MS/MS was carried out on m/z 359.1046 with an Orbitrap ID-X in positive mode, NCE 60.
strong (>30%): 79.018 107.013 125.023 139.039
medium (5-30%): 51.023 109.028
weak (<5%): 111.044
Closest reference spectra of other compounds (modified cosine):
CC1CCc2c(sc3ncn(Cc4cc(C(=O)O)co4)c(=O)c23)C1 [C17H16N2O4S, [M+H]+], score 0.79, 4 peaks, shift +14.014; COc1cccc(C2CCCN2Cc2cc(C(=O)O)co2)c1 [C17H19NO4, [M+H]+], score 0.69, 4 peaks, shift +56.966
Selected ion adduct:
[M+H]+
Provide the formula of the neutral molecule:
C18H18N2O4S
What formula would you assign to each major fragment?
139.039 C7H7O3+, 125.023 C6H5O3+, 107.013 C6H3O2+
Deduced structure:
COC(=O)c1coc(Cn2cnc3sc4c(c3c2=O)CCC(C)C4)c1
